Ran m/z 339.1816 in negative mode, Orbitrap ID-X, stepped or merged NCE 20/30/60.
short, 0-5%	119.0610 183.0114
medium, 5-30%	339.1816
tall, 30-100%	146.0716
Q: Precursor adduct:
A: [M-H]-
Q: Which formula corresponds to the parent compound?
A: C19H24N4O2
Q: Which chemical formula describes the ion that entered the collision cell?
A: C19H23N4O2-
Q: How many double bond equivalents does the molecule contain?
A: 10
Q: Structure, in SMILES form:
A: Cc1cc(NC(=O)NC2C3CCOC3C23CCCC3)cn2ccnc12
